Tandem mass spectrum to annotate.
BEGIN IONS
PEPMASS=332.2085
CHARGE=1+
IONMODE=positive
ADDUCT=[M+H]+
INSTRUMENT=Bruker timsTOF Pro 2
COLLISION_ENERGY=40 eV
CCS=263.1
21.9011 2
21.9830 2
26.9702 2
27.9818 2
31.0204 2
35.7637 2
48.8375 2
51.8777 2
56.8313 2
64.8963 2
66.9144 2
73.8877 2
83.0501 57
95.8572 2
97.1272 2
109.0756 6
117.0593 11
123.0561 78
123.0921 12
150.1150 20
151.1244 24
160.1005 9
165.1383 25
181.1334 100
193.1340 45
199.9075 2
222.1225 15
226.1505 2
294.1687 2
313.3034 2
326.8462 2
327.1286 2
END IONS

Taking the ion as [M+H]+, the neutral mass is 332.2085 - 1.0073 = 331.2012 Da.
We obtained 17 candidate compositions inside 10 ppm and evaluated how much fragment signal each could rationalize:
C17H25N5O2 +1.2 ppm, 89%
C14H26FN5O3 -2.2 ppm, 88%
C15H30N3O3P -3.8 ppm, 88%
C14H29N5O2S -9.0 ppm, 84%
C17H25N5O2 was retained as the molecular formula: +1.2 ppm, RDBE 8, best fragment agreement.
Peak-by-peak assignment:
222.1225 C11H16N3O2+, loss of C6H10N2
193.1340 C11H17N2O+, loss of C6H9N3O
181.1334 C10H17N2O+, loss of C7H9N3O
165.1383 C10H17N2+, loss of C7H9N3O2
151.1244 C9H15N2+, loss of C8H11N3O2
150.1150 C9H14N2+, loss of C8H12N3O2
123.0921 C7H11N2+, loss of C10H15N3O2
123.0561 C6H7N2O+, loss of C11H19N3O
83.0501 C5H7O+, loss of C12H19N5O
Substructures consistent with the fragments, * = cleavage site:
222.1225 *C1OCCC1CNC(=O)c1cc(CC)n[nH]1
193.1340 *CC1CCOC1c1c(C)nn(C)c1C
181.1334 *C1CCOC1c1c(C)nn(C)c1C
123.0921 *C(*)c1c(C)nn(C)c1C
Answer: C17H25N5O2, CCc1cc(C(=O)NCC2CCOC2c2c(C)nn(C)c2C)[nH]n1
